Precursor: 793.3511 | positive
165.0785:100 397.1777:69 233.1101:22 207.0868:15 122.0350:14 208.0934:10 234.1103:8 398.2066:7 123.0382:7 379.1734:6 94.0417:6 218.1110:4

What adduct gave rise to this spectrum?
[2M+H]+
Composition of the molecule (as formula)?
C20H21FN6O2
Molecular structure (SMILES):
Cc1nn(-c2ccccc2F)c(C)c1C1COCCN1C(=O)c1nccnc1N
Which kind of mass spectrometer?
Bruker timsTOF Pro 2
Collision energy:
60 eV
Collision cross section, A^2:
274.0
